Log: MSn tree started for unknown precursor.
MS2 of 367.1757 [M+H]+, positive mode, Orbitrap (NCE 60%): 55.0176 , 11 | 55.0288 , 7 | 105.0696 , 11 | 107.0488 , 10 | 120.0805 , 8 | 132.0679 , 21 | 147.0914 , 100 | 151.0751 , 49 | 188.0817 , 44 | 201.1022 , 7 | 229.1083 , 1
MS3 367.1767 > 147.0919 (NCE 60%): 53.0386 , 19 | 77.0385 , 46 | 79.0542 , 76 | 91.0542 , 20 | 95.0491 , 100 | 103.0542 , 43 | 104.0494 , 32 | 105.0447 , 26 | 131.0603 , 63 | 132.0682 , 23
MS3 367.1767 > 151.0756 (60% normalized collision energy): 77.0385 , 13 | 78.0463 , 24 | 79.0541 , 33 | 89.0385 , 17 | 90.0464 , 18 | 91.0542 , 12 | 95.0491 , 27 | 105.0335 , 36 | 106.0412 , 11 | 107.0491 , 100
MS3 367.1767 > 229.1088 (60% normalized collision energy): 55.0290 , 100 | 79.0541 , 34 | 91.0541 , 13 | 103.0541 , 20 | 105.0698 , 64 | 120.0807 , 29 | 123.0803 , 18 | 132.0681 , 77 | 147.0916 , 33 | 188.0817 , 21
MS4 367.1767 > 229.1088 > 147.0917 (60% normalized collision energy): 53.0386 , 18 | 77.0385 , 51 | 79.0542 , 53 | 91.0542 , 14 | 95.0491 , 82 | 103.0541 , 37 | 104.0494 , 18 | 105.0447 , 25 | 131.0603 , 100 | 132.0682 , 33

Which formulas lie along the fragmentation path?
C20H23N4O3+ -(C11H12N4O)-> C9H11O2+
C20H23N4O3+ -(C8H10O2)-> C12H13N4O+
Formula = C20H22N4O3
Smiles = COc1ccc(Cc2n[nH]c(Nc3cc(C)cc(C)c3)nc2=O)cc1OC
